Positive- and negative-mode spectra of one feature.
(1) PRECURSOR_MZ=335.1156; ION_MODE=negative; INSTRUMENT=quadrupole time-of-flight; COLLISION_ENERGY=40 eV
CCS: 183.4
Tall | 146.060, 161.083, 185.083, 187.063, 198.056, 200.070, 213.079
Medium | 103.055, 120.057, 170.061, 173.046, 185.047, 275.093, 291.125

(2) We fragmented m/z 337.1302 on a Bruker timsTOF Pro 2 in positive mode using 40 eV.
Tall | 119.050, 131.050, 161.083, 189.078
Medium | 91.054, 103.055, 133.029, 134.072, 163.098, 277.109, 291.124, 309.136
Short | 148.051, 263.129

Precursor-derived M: 336.1229 from 335.1156 as [M-H]-, 336.1229 from 337.1302 as [M+H]+.
1. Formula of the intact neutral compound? C18H16N4O3
2. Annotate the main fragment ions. from the [M+H]+ precursor, 291.124 C17H15N4O+; 189.078 C9H9N4O+; 161.083 C8H9N4+; 131.050 C9H7O+; 119.050 C8H7O+
3. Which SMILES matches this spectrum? Cc1nn(C)c2ncc(NC(=O)C3Cc4ccccc4C(=O)O3)cc12
